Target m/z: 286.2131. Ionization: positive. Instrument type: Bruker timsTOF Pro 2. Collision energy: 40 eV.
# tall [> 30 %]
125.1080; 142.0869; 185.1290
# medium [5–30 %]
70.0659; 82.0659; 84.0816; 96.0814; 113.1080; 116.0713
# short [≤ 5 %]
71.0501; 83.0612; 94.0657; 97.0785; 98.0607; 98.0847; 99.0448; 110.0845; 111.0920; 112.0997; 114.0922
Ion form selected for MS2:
[M+H]+
Neutral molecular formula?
C14H27N3O3
Chemical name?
N-tert-butyl-2-[4-(2-methoxyacetyl)piperazin-1-yl]propanamide
Identify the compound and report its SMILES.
COCC(=O)N1CCN(C(C)C(=O)NC(C)(C)C)CC1
